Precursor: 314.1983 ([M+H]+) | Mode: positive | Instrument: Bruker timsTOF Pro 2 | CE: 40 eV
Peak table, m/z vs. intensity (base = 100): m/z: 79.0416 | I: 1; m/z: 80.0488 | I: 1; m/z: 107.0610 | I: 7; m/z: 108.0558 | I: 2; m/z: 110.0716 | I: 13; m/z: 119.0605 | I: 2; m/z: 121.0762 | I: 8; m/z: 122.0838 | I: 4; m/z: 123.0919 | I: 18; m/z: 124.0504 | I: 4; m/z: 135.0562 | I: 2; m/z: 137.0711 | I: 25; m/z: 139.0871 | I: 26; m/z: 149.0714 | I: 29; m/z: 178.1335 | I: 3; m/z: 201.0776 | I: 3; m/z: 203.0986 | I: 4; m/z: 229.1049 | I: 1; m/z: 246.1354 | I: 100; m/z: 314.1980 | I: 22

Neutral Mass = 313.1903
Precursor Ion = C17H24N5O+
Fragments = 246.1354 C12H16N5O+; 149.0714 C8H9N2O+; 137.0711 C7H9N2O+; 123.0919 C7H11N2+; 122.0838 C7H10N2+; 121.0762 C7H9N2+; 110.0716 C5H8N3+; 107.0610 C6H7N2+
Formula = C17H23N5O
Rdbe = 9
Smiles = Cc1c(NC(=O)c2cnccc2N(C)C)cnn1C1CCCC1
